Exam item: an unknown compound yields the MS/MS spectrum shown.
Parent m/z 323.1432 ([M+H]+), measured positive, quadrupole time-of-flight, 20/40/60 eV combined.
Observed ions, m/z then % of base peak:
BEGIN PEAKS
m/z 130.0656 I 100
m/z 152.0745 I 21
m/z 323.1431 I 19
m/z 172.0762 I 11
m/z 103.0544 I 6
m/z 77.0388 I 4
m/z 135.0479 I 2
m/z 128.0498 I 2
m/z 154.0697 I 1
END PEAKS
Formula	C16H22N2O3S
Smiles	CCS(=O)(=O)CC(C)NC(=O)CCn1ccc2ccccc21
Name	N-[1-(ethanesulfonyl)propan-2-yl]-3-(1H-indol-1-yl)propanamide
